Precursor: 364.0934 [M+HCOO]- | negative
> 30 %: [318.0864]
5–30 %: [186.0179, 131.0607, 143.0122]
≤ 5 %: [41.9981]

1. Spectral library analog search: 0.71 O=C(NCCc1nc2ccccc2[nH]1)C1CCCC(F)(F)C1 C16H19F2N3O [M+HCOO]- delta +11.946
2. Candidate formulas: C11H23Cl2NO5 (-0.4 ppm), C16H15F2N3S (-0.9 ppm), C13H14ClN7O (+1.1 ppm); 32 CHNOPSFCl formulas within 5 ppm
3. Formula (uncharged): C13H14ClN7O
4. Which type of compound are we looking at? Organoheterocyclic compounds > Diazines > Pyrazines
5. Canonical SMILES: NC(=NCc1ccccc1)NC(=O)c1nc(Cl)c(N)nc1N
6. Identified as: Benzamil
7. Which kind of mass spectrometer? Orbitrap ID-X
8. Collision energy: NCE 20
